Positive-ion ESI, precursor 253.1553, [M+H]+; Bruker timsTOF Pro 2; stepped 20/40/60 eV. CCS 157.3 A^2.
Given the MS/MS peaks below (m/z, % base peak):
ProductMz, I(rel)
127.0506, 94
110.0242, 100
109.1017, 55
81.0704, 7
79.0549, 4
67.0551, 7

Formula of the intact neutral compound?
C13H20N2O3
Annotated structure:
Cc1conc1C(=O)NC1(CO)CCCC1(C)C
